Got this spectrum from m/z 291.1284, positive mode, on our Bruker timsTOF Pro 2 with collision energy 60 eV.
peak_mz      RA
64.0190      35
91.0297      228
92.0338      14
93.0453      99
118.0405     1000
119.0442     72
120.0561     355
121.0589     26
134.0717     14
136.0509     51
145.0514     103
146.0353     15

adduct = [M+H]+
formula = C14H18N4OS
groups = amide; thioether; imidazole
name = 4-{imidazo[1,2-a]pyrazine-8-carbonyl}-2-(propan-2-yl)thiomorpholine
smiles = CC(C)C1CN(C(=O)c2nccn3ccnc23)CCS1
